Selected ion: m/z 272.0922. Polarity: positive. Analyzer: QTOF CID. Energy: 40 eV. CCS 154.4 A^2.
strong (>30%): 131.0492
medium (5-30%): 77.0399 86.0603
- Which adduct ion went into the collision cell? [M+H-NH3]+
- Proposed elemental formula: C15H16N2O4
- SMILES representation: NC(=O)C1COCCN1C(=O)Cc1coc2ccccc12
- Substance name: 4-[2-(1-benzofuran-3-yl)acetyl]morpholine-3-carboxamide
